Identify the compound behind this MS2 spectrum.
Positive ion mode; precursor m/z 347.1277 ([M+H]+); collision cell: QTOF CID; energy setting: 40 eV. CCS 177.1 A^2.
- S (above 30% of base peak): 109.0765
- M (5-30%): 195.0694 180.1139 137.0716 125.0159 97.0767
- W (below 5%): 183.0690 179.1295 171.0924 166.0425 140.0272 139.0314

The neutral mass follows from [M+H]+ as 347.1277 - 1.0073 = 346.1204 Da.
10 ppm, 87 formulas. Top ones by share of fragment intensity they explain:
C10H19ClN10S +0.2 ppm, 100%
C12H16F2N6O4 +0.9 ppm, 100%
C17H19ClN4O2 +2.2 ppm, 100%
C15H18N6O2S -2.2 ppm, 100%
C16H19N4O3P +2.7 ppm, 100%
Tie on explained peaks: C17H19ClN4O2 vs C10H19ClN10S. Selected C17H19ClN4O2 at +2.2 ppm, RDBE 10.
Annotated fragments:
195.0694 C10H12ClN2+, loss of C7H8N2O2
180.1139 C9H14N3O+, loss of C8H6ClNO
125.0159 C7H6Cl+, loss of C10H14N4O2; chlorobenzyl
109.0765 C6H9N2+, loss of C11H11ClN2O2
97.0767 C5H9N2+, loss of C12H11ClN2O2
Here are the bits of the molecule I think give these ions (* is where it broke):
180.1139 *CCN(*)C(=O)Cn1nc(C)cc1C
125.0159 *C(*)c1ccccc1Cl
109.0765 *Cn1nc(C)cc1C
97.0767 *n1nc(C)cc1C
The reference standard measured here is 3-(2-chlorophenyl)-4-[2-(3,5-dimethyl-1H-pyrazol-1-yl)acetyl]piperazin-2-one, C17H19ClN4O2, Cc1cc(C)n(CC(=O)N2CCNC(=O)C2c2ccccc2Cl)n1.
